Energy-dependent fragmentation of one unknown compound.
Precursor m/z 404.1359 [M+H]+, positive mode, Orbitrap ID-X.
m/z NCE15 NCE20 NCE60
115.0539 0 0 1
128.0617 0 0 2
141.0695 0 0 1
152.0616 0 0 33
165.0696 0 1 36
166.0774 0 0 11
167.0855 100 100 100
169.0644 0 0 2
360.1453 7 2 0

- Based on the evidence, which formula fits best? C21H17N5O4
- Annotated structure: n1(CC(=O)O)cnc2c(NC(=O)OC(c3ccccc3)c3ccccc3)ncnc21
